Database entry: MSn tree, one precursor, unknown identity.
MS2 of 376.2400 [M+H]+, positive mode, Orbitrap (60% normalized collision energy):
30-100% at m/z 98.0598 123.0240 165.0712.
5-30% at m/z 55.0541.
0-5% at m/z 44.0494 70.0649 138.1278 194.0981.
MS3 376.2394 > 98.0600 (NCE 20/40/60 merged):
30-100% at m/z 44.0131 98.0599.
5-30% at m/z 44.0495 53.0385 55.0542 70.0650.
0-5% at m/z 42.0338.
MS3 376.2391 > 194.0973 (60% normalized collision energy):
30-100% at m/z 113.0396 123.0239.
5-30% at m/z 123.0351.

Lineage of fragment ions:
C21H31FN3O2+ -(C16H23FN2O)-> C5H8NO+
C21H31FN3O2+ -(C10H18N2O)-> C11H13FNO+
Predicted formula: C21H30FN3O2. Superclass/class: Organooxygen compounds / Carbonyl compounds. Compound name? Pipamperone. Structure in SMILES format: NC(=O)C1(N2CCCCC2)CCN(CCCC(=O)c2ccc(F)cc2)CC1.
